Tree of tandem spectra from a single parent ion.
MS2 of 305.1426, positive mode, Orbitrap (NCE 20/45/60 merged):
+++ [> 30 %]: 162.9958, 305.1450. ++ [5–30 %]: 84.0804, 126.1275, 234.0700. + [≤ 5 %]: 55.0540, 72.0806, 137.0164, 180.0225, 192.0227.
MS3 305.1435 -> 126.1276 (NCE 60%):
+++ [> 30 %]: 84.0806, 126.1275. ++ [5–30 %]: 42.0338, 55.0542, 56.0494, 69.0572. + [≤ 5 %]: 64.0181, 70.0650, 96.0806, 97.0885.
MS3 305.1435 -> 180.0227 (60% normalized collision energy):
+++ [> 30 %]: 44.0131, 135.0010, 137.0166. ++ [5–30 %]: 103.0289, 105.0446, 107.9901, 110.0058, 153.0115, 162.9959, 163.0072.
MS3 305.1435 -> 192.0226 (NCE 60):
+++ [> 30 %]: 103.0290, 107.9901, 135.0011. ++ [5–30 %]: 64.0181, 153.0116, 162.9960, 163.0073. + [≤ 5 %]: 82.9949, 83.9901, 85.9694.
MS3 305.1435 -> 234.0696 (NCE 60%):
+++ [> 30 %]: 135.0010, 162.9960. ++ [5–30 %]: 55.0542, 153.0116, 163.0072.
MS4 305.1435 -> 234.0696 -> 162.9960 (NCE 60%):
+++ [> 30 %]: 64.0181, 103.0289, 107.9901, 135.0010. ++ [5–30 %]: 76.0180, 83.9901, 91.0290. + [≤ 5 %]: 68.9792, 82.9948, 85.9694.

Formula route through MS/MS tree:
C15H21N4OS+ -(C7H5N3OS)-> C8H16N+
C15H21N4OS+ -(C8H15N)-> C7H6N3OS+
C15H21N4OS+ -(C7H15N)-> C8H6N3OS+
C15H21N4OS+ -(C4H9N)-> C11H12N3OS+ -(C4H9N)-> C7H3N2OS+
adduct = [M+H]+
formula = C15H20N4OS
smiles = O=C(NCCCCN1CCCC1)c1ccc2nsnc2c1
